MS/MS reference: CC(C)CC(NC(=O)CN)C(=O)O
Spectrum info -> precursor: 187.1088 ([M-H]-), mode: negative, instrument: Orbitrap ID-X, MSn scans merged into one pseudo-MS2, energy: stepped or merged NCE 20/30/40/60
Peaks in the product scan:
ProductMz	height	Ion
73.0404	0.16	C2H5N2O-
130.0871	1.00	C6H12NO2-
143.1187	0.68	C7H15N2O-
187.1080	0.70	C8H15N2O3-
